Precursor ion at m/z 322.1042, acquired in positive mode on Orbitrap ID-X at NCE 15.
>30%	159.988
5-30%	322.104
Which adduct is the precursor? [M+H]+. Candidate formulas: C15H19N3OS2 (-0.1 ppm), C11H16FN3O7 (-0.9 ppm), C13H20ClNO6 (-3.1 ppm); 31 CHNOPSFCl formulas within 5 ppm. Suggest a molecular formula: C15H19N3OS2. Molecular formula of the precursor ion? C15H20N3OS2+. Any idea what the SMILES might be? O=C(CSC1=NCCS1)N1CCN(c2ccccc2)CC1.
